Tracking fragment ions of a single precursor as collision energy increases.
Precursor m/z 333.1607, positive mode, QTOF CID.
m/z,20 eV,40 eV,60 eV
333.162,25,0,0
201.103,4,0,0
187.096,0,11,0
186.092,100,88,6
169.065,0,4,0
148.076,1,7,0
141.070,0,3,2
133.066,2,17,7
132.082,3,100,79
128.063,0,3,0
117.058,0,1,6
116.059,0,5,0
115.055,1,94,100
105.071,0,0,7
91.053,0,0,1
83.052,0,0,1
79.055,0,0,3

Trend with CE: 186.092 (C12H12NO+) dominant early, 115.055 (C9H7+) dominant late.
ADDUCT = [M+H-H2O]+
FORMULA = C21H22N2O3
SMILES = c12ccccc1CC(O)C2NC(=O)CCN1C(=O)CCc2ccccc21
